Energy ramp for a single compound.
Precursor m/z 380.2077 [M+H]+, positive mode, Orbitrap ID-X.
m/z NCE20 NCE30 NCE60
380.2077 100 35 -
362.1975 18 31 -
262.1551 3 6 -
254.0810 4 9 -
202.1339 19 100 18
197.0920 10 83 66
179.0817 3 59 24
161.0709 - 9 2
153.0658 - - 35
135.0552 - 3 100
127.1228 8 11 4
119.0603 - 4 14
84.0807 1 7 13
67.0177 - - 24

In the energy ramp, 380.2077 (C21H26N5O2+) starts as the base peak and 135.0552 (C7H7N2O+) ends as it.
FRAGMENTS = 362.1975 C21H24N5O+; 202.1339 C12H16N3+; 179.0817 C9H11N2O2+; 153.0658 C7H9N2O2+; 135.0552 C7H7N2O+; 119.0603 C7H7N2+; 84.0807 C5H10N+; 67.0177 C4H3O+
FORMULA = C21H25N5O2
SMILES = CC1Cc2c(C(=O)N3CCC(c4c[nH]c5ncccc45)CC3)n[nH]c2C(C)O1
